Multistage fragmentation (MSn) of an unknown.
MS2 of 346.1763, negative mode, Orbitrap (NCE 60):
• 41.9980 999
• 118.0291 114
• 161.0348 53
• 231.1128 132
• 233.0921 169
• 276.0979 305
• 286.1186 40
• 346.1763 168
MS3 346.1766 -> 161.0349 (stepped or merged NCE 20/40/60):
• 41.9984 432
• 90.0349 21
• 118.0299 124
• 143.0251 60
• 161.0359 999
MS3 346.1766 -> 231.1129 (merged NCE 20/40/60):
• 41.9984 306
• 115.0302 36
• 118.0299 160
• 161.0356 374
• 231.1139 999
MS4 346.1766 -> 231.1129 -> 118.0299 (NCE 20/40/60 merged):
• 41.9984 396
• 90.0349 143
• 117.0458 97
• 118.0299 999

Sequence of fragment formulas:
C18H24N3O4- -(C10H19NO2)-> C8H5N2O2-
C18H24N3O4- -(C5H9NO2)-> C13H15N2O2-
{"adduct": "[M-H]-", "formula": "C18H25N3O4", "smiles": "CCCCCn1c(=O)[nH]c2cc(C(=O)NCCCOC)ccc2c1=O"}
